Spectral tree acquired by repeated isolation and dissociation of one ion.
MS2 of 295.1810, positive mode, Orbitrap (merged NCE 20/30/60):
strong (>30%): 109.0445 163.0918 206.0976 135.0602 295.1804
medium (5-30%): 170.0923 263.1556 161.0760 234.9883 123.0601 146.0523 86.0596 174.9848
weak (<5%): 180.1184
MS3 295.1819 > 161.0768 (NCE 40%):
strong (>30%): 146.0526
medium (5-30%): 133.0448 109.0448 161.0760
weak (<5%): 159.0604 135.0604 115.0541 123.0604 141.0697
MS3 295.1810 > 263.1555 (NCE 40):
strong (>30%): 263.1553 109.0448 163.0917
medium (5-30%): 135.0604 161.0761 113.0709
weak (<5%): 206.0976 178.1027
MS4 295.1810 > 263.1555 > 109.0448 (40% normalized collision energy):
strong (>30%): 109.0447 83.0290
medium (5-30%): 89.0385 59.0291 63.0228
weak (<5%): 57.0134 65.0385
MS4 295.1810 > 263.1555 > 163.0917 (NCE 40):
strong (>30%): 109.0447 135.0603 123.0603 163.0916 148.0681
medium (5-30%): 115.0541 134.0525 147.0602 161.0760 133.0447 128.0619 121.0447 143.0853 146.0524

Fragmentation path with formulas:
C16H24FN2O2+ -(C5H14N2O2)-> C11H10F+
C16H24FN2O2+ -(CH4O)-> C15H20FN2O+ -(C8H14N2O)-> C7H6F+
C16H24FN2O2+ -(CH4O)-> C15H20FN2O+ -(C4H8N2O)-> C11H12F+
Precursor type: [M+H]+
Formula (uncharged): C16H23FN2O2
Resolved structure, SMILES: CC(COC)NC(=O)N1CCC(Cc2ccc(F)cc2)C1
